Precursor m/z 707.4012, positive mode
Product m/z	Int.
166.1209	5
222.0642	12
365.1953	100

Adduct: [2M+Na]+. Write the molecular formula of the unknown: C19H26N4O2. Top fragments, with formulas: 365.1953 C19H26N4NaO2+; 222.0642 C11H9N3NaO+; 166.1209 C8H17NNaO+. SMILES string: OC1CCN(C(=O)Nc2nn(C)cc2-c2ccccc2)CC(C)(C)C1. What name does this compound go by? 5-hydroxy-3,3-dimethyl-N-(1-methyl-4-phenyl-1H-pyrazol-3-yl)azepane-1-carboxamide. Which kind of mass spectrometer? Bruker timsTOF Pro 2. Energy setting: 60 eV. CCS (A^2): 278.1.
